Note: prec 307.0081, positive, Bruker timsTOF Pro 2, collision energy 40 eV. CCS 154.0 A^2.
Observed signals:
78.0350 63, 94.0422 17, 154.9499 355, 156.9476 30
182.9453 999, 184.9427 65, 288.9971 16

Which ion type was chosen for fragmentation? [M+H]+. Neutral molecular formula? C13H11BrN2O2. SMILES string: COc1cccnc1NC(=O)c1ccccc1Br. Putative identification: 2-bromo-N-(3-methoxypyridin-2-yl)benzamide.
